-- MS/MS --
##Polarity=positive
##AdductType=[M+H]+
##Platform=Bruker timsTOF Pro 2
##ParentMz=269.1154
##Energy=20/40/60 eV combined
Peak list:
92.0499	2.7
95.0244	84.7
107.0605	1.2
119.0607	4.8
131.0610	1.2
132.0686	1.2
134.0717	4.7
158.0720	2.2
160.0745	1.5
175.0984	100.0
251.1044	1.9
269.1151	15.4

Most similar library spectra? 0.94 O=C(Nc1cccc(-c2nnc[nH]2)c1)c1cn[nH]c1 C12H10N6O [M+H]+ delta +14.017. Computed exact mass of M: 268.1073. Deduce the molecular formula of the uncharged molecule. C13H12N6O. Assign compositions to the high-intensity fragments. 175.0984 C9H11N4+; 95.0244 C4H3N2O+. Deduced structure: Cn1cnc(-c2cccc(NC(=O)c3cc[nH]n3)c2)n1.
